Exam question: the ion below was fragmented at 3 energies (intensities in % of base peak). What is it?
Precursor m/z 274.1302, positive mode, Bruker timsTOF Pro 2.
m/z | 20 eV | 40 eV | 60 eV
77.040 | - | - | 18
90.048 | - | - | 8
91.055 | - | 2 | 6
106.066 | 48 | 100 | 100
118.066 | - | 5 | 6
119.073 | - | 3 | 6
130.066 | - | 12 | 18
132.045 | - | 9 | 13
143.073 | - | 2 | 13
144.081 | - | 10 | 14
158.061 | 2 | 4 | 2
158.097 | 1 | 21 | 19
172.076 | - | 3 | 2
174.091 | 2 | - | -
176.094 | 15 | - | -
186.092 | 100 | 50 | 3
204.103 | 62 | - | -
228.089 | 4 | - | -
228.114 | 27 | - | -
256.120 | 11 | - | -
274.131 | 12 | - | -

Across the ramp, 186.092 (C12H12NO+) is the base peak at the low end and 106.066 (C7H8N+) at the high end.
- Which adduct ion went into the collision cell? [M+H]+
- Major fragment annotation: 256.120 C13H14N5O+, 204.103 C12H14NO2+, 186.092 C12H12NO+, 176.094 C8H10N5+, 158.097 C11H12N+, 144.081 C10H10N+, 143.073 C10H9N+, 132.045 C8H6NO+
- Suggest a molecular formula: C13H15N5O2
- Suggested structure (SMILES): O=C(Nc1ccc(Cc2nnn[nH]2)cc1)C1(O)CCC1
